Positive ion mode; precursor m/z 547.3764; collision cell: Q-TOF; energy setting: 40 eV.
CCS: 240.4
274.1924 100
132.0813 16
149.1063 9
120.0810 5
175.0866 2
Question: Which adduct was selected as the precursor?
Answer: [2M+H]+
Question: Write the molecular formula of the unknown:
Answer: C16H23N3O
Question: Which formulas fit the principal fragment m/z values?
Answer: 274.1924 C16H24N3O+; 149.1063 C9H13N2+; 132.0813 C9H10N+; 120.0810 C8H10N+
Question: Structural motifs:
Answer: secondary amine, urea, benzene ring
Question: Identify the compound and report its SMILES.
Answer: O=C(NCc1ccc2c(c1)CNC2)NC1CCCCC1
Question: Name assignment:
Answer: 1-cyclohexyl-3-[(2,3-dihydro-1H-isoindol-5-yl)methyl]urea
